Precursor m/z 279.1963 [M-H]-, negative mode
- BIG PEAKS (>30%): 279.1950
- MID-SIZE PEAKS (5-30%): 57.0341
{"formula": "C17H28O3", "smiles": "CCC(O)CC1C(C)=CC2CCCCC2C1(C)C(=O)O", "instrument": "Orbitrap ID-X", "collision_energy": "stepped or merged NCE 20/30/60"}
